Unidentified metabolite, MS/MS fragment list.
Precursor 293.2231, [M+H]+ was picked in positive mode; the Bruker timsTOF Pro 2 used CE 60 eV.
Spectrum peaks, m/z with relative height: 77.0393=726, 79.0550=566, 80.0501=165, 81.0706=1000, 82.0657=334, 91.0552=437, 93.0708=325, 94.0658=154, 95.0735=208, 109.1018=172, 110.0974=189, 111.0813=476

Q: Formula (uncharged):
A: C17H28N2O2
Q: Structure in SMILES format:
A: C1(NC(=O)NCC(C)(C)C2=CCCC2)CC12CCOCC2
Q: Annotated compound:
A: 1-[2-(cyclopent-1-en-1-yl)-2-methylpropyl]-3-{6-oxaspiro[2.5]octan-1-yl}urea
